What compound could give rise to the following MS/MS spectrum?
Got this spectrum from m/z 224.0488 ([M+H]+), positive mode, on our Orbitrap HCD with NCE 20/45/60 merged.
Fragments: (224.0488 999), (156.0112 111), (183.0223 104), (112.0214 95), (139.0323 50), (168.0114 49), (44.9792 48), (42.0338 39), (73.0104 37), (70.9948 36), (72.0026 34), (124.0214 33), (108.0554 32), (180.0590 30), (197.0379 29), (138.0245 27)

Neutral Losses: CO2 (carbon dioxide) to 180.0590
Formula: C9H9N3O2S
Smiles: s1c(-c2cnn(C)c2)nc(C)c1C(=O)O
Name: 4-methyl-2-(1-methyl-1H-pyrazol-4-yl)-1,3-thiazole-5-carboxylic acid
